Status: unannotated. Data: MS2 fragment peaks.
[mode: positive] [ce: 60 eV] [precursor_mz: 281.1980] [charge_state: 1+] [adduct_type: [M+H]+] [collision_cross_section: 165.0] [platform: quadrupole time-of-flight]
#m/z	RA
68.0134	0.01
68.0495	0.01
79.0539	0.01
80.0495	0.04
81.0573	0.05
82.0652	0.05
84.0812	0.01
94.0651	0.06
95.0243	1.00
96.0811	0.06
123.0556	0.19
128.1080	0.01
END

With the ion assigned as [M+H]+, the free molecule has mass 281.1980 - 1.0073 = 280.1907.
Got 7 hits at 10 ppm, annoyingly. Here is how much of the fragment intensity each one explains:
C11H25FN4O3 -1.2 ppm, 5%
C14H24N4O2 +2.8 ppm, 100%
C9H25ClN8 +5.9 ppm, 79%
Since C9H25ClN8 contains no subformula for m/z 128.1080, and C14H24N4O2 yields C7H14NO+, the latter is preferred.
The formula C14H24N4O2 best accounts for the observed fragments, at +2.8 ppm and RDBE 5.
So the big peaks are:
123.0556 C6H7N2O+, loss of C8H18N2O
96.0811 C6H10N+, loss of C8H15N3O2
95.0243 C4H3N2O+, loss of C10H22N2O
94.0651 C6H8N+, loss of C8H17N3O2
82.0652 C5H8N+, loss of C9H17N3O2
81.0573 C5H7N+, loss of C9H18N3O2
80.0495 C5H6N+, loss of C9H19N3O2
Portions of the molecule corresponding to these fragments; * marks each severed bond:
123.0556 *C(=O)c1cnn(CC)c1
96.0811 *CC1CC(*)CN1C
95.0243 *C(=O)c1cnn(*)c1
94.0651 *CC1CC(*)CN1C
These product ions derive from CCn1cc(C(=O)N(C)CC2CC(OC)CN2C)cn1, molecular formula C14H24N4O2.
